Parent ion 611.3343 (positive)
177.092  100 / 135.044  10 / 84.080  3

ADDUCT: [2M+H]+
NEUTRAL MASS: 305.1627
FORMULA: C17H23NO4
PRECURSOR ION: C34H47N2O8+
GROUPS: carboxylic acid, amide, benzene ring, piperidine
SMILES: CC(C)OCc1ccc(C(=O)N2CCCCC2C(=O)O)cc1
INSTRUMENT: Bruker timsTOF Pro 2
COLLISION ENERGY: 60 eV
CCS: 242.8
